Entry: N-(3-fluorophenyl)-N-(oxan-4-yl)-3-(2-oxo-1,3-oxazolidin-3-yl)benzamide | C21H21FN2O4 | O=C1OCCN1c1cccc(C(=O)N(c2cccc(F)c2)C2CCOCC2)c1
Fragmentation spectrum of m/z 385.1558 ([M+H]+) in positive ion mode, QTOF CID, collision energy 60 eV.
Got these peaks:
    91.0549  1.000
    190.0514  0.838
    162.0555  0.798 <C9H8NO2+>
    106.0658  0.665
    117.0580  0.475
    134.0604  0.412 <C8H8NO+>
    118.0657  0.250
    79.0547  0.216 <C6H7+>
    116.0504  0.191
    105.0338  0.183 <C7H5O+>
    77.0391  0.128 <C6H5+>
    180.0657  0.075
    107.0132  0.056 <C6H3O2+>
    90.0347  0.056
    89.0390  0.040 <C7H5+>
    119.0492  0.032 <C8H7O+>
    107.0504  0.030
    132.0458  0.025
    78.0341  0.022 <C5H4N+>
    110.0407  0.021 <C6H5FN+>
Ion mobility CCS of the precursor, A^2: 187.9
